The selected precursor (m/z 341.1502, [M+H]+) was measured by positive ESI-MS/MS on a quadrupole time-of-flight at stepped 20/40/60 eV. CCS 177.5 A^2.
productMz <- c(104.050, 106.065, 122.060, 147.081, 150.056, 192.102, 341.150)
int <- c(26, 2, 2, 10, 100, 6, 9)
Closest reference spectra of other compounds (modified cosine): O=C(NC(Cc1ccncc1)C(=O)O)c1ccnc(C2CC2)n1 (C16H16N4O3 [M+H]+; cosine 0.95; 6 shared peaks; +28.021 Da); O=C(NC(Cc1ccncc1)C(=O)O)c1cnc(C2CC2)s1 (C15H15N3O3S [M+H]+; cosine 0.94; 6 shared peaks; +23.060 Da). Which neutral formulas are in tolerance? C16H21FN2O5 (-1.5 ppm), C19H20N2O4 (+1.8 ppm), C22H19F3 (-2.8 ppm), C13H22F2N2O6 (-4.9 ppm), C8H21F4N6O2P (+8.7 ppm); 60 CHNOPSFCl formulas within 10 ppm. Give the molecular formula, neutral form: C19H20N2O4. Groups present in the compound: carboxylic acid, amide, benzene ring, pyridine. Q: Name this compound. 2-[2-(3,4-dihydro-2H-1-benzopyran-6-yl)acetamido]-3-(pyridin-4-yl)propanoic acid. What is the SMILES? O=C(Cc1ccc2c(c1)CCCO2)NC(Cc1ccncc1)C(=O)O.
